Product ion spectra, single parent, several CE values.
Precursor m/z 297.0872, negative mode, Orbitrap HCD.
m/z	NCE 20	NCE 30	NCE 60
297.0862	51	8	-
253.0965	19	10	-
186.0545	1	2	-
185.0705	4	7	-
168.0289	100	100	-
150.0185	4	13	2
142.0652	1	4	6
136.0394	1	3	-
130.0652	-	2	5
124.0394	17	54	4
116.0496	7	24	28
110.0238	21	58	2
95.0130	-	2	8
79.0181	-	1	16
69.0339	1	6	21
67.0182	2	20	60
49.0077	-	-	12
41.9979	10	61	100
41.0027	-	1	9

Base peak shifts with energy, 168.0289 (C7H6NO4-) first, then 41.9979 (CNO-) at the top of the ramp.
{"adduct": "[M-H]-", "fragments": "253.0965 C15H13N2O2-, 168.0289 C7H6NO4-, 150.0185 C7H4NO3-, 124.0394 C6H6NO2-, 116.0496 C8H6N-, 110.0238 C5H4NO2-, 79.0181 C5H3O-, 69.0339 C4H5O-", "formula": "C16H14N2O4", "class": "Amino acids, peptides, and analogues", "smiles": "O=C(NC(Cc1c[nH]c2ccccc12)C(=O)O)c1ccco1", "name": "2-[(Furan-2-carbonyl)-amino]-3-(1H-indol-3-yl)-propionic acid"}
